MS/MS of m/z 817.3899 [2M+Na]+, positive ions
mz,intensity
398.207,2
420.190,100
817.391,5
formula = C22H27N3O4
precursor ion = C44H54N6NaO8+
instrument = Bruker timsTOF Pro 2
collision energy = 20 eV
ccs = 280.8
